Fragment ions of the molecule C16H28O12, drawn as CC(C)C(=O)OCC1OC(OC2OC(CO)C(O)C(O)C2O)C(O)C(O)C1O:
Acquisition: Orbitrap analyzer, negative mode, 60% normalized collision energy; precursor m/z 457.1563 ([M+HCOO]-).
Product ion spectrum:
mz_array = [44.998, 59.014, 71.014, 73.029, 85.029, 87.008, 87.045, 89.024, 101.024, 101.061, 113.024];
intensity_array = [20, 21, 13, 10, 5, 42, 100, 4, 34, 6, 4];
